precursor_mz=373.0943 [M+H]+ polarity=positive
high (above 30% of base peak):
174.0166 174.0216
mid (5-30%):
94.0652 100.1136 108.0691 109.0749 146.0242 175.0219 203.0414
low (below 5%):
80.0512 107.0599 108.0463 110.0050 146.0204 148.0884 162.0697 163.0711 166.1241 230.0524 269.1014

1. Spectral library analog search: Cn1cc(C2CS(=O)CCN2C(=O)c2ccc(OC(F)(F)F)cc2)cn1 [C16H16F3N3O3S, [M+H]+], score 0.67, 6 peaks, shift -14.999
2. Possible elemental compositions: C15H15F3N4O2S (+0.7 ppm), C14H13N8O3P (+5.9 ppm), C11H15F3N4O7 (-6.1 ppm); 151 CHNOPSFCl formulas within 10 ppm
3. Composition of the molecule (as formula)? C15H15F3N4O2S
4. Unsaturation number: 9
5. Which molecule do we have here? 3-(1-methyl-1H-pyrazol-4-yl)-4-[6-(trifluoromethyl)pyridine-3-carbonyl]-1lambda4-thiomorpholin-1-one
6. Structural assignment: Cn1cc(C2CS(=O)CCN2C(=O)c2ccc(C(F)(F)F)nc2)cn1
7. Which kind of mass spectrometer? Bruker timsTOF Pro 2
8. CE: 40 eV
9. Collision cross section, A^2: 192.8
